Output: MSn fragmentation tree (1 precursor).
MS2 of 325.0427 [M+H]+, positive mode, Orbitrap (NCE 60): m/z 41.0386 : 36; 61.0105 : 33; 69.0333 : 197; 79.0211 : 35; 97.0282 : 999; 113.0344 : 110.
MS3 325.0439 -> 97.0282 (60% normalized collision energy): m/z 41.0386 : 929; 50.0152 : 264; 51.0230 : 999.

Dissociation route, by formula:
C9H14N2O9P+ -(C4H9N2O7P)-> C5H5O2+
{"formula": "C9H13N2O9P", "class": "Pyrimidine nucleotides / Pyrimidine ribonucleotides", "np_class": "Carbohydrates / Nucleosides / Pyrimidine nucleos(t)ides", "smiles": "O=c1ccn(C2OC(COP(=O)(O)O)C(O)C2O)c(=O)[nH]1", "name": "Uridine 5'-monophosphate", "reported_from": "Homo sapiens, Caenorhabditis elegans, Escherichia coli"}
